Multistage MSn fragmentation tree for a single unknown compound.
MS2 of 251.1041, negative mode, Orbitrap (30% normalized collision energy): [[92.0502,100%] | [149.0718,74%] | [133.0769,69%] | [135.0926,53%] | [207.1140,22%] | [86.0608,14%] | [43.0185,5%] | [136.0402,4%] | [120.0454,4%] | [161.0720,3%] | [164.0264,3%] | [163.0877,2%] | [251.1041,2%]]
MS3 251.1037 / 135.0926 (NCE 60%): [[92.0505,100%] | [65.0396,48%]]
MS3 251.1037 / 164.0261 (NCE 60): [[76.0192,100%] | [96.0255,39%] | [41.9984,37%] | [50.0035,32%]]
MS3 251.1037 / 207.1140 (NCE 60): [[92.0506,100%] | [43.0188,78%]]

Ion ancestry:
C12H15N2O4-, minus C4H4O4 gives C8H11N2-
C12H15N2O4-, minus CO2 gives C11H15N2O2-
adduct	[M-H]-
formula	C12H16N2O4
smiles	Cc1nc(C(=O)N(C)CC(C)O)ccc1C(=O)O
